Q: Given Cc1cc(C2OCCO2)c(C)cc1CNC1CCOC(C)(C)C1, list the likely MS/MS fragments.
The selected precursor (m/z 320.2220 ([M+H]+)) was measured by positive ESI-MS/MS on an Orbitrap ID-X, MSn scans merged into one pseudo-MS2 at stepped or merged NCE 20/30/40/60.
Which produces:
41.039 2
51.023 4
53.039 3
63.023 2
65.039 16
77.039 12
78.046 8
79.054 5
91.054 40
93.070 2
95.049 11
103.054 7
104.062 9
115.054 4
117.070 7
119.085 100
191.107 15
